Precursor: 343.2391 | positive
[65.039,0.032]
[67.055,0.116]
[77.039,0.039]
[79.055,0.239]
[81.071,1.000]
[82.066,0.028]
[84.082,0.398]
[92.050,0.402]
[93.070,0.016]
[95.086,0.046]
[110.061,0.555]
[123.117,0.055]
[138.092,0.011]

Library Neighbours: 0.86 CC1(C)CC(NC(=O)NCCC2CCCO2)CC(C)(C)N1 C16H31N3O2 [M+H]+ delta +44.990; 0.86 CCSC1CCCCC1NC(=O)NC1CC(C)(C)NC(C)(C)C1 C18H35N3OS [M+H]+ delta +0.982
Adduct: [M+H]+
Formula: C21H30N2O2
Fragments: 123.117 C9H15+; 110.061 C6H8NO+; 95.086 C7H11+; 92.050 C6H6N+; 84.082 C5H10N+; 81.071 C6H9+; 79.055 C6H7+; 67.055 C5H7+
Smiles: Cc1ccnc(OC2CCN(C(=O)C3CCC4(CCC4)CC3)CC2)c1
Instrument: Bruker timsTOF Pro 2
Collision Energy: 60 eV
